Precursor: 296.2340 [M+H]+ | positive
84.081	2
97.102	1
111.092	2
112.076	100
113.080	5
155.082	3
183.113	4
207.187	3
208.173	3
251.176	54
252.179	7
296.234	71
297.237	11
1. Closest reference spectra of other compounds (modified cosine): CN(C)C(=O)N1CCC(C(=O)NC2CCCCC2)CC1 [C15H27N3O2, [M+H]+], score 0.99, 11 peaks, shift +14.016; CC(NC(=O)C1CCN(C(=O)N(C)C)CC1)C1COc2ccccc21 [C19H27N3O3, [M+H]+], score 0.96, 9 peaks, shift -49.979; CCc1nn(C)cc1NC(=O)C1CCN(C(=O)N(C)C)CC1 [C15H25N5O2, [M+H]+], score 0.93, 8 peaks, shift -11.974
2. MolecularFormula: C16H29N3O2
3. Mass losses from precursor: C2H7N (dimethylamine or ethylamine) to 251.176
4. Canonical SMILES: C(=O)(N(C)C)N1CCC(C(=O)NC2CCCCCC2)CC1
5. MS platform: Bruker timsTOF Pro 2
6. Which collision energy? 20 eV
